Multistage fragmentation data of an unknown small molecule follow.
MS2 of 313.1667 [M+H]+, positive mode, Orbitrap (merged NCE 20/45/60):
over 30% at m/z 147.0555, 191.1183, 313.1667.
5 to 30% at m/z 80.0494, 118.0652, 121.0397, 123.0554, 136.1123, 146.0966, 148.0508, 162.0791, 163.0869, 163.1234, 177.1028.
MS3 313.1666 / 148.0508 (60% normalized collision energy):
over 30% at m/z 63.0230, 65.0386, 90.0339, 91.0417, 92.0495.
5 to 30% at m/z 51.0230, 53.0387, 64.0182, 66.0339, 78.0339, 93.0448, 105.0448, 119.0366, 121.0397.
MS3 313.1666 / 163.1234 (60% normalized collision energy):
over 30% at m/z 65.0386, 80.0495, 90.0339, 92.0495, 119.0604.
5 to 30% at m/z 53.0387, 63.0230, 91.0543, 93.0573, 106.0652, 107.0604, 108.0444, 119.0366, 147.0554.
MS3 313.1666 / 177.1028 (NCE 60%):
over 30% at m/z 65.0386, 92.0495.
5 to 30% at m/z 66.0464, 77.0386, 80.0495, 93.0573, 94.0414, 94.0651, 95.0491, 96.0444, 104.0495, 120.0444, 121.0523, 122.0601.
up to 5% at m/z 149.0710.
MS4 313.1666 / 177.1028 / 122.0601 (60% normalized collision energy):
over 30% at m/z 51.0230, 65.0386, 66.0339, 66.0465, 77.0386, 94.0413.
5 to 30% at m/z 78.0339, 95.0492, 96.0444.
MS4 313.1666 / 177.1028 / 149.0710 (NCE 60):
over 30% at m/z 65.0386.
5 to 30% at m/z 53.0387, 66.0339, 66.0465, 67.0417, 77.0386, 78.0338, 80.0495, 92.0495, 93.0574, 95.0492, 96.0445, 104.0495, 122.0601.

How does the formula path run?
C17H21N4O2+, minus C10H15NO gives C7H6N3O+
C17H21N4O2+, minus C7H6N2O2 gives C10H15N2+
C17H21N4O2+, minus C7H8N2O gives C10H13N2O+, minus C3H5N gives C7H8NO+
C17H21N4O2+, minus C7H8N2O gives C10H13N2O+, minus C2H4 gives C8H9N2O+
Molecular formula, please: C17H20N4O2. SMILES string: N(=Cc1ccc(N(CC)CC)cc1O)NC(=O)c1ccncc1.
